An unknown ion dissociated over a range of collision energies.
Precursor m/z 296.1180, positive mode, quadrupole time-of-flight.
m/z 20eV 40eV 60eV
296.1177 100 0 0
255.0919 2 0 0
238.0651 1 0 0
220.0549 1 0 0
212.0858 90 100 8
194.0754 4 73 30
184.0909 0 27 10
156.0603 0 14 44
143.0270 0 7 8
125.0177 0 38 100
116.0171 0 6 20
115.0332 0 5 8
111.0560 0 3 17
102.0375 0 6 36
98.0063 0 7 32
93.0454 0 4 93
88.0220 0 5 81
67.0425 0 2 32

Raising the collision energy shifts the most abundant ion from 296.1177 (C12H18N5O2S+) to 125.0177 (C5H5N2S+).
- Adduct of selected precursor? [M+H]+
- Major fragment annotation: 212.0858 C9H14N3OS+; 194.0754 C9H12N3S+; 184.0909 C8H14N3S+; 156.0603 C6H10N3S+; 125.0177 C5H5N2S+; 111.0560 C5H7N2O+; 98.0063 C4H4NS+; 93.0454 C5H5N2+
- Give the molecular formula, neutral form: C12H17N5O2S
- Proposed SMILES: Cc1noc(C2CC(O)CN2c2nc(C(C)C)ns2)n1
